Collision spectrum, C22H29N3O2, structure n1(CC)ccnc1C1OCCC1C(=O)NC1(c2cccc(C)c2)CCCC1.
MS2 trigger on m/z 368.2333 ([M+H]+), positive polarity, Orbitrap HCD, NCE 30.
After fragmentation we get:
strong (>30%): 210.1238 159.1167 193.0971
medium (5-30%): 105.0698 167.1179 186.0662 67.0541
